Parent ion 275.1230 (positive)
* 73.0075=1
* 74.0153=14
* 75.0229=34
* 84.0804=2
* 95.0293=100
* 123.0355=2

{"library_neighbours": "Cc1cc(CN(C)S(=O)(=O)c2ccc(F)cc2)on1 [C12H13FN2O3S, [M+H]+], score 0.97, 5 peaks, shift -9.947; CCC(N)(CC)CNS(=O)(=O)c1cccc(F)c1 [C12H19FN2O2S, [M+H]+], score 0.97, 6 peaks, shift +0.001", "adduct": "[M+H]+", "formula": "C12H19FN2O2S", "rdbe": "4", "smiles": "CCC(N)(CC)CNS(=O)(=O)c1ccc(F)cc1", "instrument": "Bruker timsTOF Pro 2", "collision_energy": "60 eV", "ccs": "161.9"}
